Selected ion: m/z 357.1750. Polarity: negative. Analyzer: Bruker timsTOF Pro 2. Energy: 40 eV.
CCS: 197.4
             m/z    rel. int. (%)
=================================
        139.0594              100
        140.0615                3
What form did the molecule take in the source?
[M-H]-
Neutral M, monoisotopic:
358.1827
Which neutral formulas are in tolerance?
C19H26N4OS (-1.3 ppm), C13H29Cl2FN6 (+2.2 ppm), C10H26N6O8 (+3.0 ppm), C14H23F5N4O (+8.6 ppm); 59 CHNOPSFCl formulas within 10 ppm
Elemental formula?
C19H26N4OS
Calculated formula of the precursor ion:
C19H25N4OS-
Resolved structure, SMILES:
CCCc1cc(C(=O)NC2CCCN(c3ccc(C)nn3)C2)sc1C
Name:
5-methyl-N-[1-(6-methylpyridazin-3-yl)piperidin-3-yl]-4-propylthiophene-2-carboxamide
